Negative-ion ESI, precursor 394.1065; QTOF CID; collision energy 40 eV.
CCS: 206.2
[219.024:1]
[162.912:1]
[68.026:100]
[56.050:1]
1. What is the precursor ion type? [M-H]-
2. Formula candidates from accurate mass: C17H18FN3O7 (+2.3 ppm), C20H18ClN5O2 (-2.8 ppm), C12H18F5N3O6 (+5.6 ppm), C14H26N3O4PS2 (+9.0 ppm), C13H19F6N3O2S (+9.0 ppm); 154 CHNOPSFCl formulas within 10 ppm
3. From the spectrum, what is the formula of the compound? C20H18ClN5O2
4. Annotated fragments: 68.026 C2H2N3-
5. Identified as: N-[1-(3-chlorophenyl)-2-oxopyrrolidin-3-yl]-2-[(1H-1,2,4-triazol-1-yl)methyl]benzamide
6. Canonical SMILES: O=C(NC1CCN(c2cccc(Cl)c2)C1=O)c1ccccc1Cn1cncn1
